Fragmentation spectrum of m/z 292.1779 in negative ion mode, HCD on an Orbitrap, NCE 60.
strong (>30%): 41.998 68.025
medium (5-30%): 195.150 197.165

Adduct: [M-H]-
Neutral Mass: 293.1852
Candidate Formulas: C14H23N5O2 (0.0 ppm), C9H24ClN9 (+2.9 ppm), C11H24FN5O3 (-3.9 ppm), C13H27NO6 (+4.6 ppm); 5 CHNOPSFCl formulas within 5 ppm
Formula: C14H23N5O2
Fragments: 197.165 C11H21N2O-, 195.150 C11H19N2O-, 68.025 C2H2N3-, 41.998 CNO-
Diagnostic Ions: 41.998 = cyanate
Groups: amide, piperidine
Smiles: CC(C)C(C)NC(=O)C1CCN(C(=O)c2cn[nH]n2)CC1
